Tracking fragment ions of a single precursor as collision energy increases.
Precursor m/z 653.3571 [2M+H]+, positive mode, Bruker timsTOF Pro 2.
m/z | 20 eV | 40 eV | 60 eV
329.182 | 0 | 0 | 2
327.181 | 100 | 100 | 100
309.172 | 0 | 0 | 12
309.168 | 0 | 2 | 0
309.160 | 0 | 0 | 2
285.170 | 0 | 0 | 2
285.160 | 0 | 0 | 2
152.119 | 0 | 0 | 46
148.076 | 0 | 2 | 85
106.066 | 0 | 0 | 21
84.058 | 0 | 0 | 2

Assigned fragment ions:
327.181 C18H23N4O2+; 309.172 C18H21N4O+; 152.119 C8H14N3+; 148.076 C9H10NO+; 106.066 C7H8N+
Predicted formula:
C18H22N4O2
Tentative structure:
C(C(=O)Nc1cc(C2CCCC2)[nH]n1)c1ccc(NC(C)=O)cc1
What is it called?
N-(5-cyclopentyl-1H-pyrazol-3-yl)-2-(4-acetamidophenyl)acetamide
